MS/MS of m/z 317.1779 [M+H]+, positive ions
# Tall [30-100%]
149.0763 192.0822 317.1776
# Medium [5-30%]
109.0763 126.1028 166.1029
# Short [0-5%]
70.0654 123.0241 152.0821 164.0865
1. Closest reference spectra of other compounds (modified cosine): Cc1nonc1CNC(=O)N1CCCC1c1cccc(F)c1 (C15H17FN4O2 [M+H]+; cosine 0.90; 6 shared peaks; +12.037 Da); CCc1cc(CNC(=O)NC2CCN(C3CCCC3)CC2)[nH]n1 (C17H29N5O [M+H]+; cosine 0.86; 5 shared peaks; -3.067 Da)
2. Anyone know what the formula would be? C17H21FN4O
3. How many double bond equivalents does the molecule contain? 9
4. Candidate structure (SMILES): Cn1cc(CCNC(=O)N2CCCC2c2ccc(F)cc2)cn1
5. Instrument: Bruker timsTOF Pro 2
6. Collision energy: 20 eV
7. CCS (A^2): 166.3
